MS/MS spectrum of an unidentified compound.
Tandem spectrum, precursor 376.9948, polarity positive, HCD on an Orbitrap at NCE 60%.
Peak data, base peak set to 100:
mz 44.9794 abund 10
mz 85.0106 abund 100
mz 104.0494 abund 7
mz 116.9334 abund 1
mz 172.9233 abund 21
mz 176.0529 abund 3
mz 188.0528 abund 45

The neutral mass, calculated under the [M+H]+ assumption, is 376.9948 - 1.0073 = 375.9875 Da.
Allowing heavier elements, C16H13BrN2O2S fits at -1.6 ppm (RDBE 11).
Fragments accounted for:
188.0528 C11H10NS+, loss of C5H4BrNO2
172.9233 C5H2BrO2+, loss of C11H12N2S
Candidate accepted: O=C(NCCc1csc(-c2ccccc2)n1)c1ccc(Br)o1, C16H13BrN2O2S.
